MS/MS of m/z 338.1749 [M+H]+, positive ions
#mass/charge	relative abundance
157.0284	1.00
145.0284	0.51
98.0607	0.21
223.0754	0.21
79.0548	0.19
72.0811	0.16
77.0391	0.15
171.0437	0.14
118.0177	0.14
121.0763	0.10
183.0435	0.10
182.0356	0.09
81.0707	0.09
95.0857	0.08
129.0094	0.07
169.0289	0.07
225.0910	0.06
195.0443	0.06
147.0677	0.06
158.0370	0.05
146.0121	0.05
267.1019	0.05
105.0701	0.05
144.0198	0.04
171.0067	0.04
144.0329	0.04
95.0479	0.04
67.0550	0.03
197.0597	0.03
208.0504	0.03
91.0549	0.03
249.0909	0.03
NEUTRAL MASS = 337.1669
CANDIDATE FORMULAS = C16H24ClN5O (+2.0 ppm), C16H26F3NOS (-3.3 ppm), C14H28NO6P (+6.5 ppm), C19H20FN5 (-7.9 ppm), C10H23N7O6 (-10.0 ppm); 36 CHNOPSFCl formulas within 10 ppm
FORMULA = C16H24ClN5O
PRECURSOR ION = C16H25ClN5O+
FRAGMENTS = 223.0754 C10H12ClN4+; 171.0437 C6H8ClN4+; 157.0284 C5H6ClN4+; 145.0284 C4H6ClN4+; 98.0607 C5H8NO+; 79.0548 C6H7+; 77.0391 C6H5+; 72.0811 C4H10N+
SMILES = C(C(=O)N1CCCC1)C1CCCN(c2ncnc(N)c2Cl)CC1
INSTRUMENT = Bruker timsTOF Pro 2
COLLISION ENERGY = 60 eV
CCS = 176.4
